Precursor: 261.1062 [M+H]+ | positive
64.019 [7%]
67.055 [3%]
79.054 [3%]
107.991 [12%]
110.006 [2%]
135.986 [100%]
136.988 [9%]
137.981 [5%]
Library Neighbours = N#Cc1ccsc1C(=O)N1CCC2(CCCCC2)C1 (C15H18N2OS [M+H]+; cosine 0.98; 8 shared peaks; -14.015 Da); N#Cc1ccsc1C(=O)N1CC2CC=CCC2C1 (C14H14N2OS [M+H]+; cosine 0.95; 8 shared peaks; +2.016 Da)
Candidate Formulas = C14H16N2OS (+2.3 ppm), C13H21ClOS (-4.8 ppm), C16H17ClO (+8.2 ppm); 24 CHNOPSFCl formulas within 10 ppm
Formula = C14H16N2OS
Precursor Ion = C14H17N2OS+
Groups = amide, nitrile, pyrrolidine, thiophene
Smiles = N#Cc1ccsc1C(=O)N1CC2CCCCC2C1
Instrument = Bruker timsTOF Pro 2
Collision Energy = 60 eV
Ccs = 158.5
